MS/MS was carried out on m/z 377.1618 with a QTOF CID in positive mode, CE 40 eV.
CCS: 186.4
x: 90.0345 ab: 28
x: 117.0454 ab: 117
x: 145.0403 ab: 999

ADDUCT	[M+H]+
FORMULA	C21H20N4O3
FRAGMENTS	145.0403 C8H5N2O+; 117.0454 C7H5N2+
SMILES	O=C1COCC(CC2CN(C(=O)c3ccc4[nH]ncc4c3)c3ccccc32)N1
